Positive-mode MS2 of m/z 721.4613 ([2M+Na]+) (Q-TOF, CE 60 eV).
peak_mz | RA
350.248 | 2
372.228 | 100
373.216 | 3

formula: C19H31N3O3
precursor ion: C38H62N6NaO6+
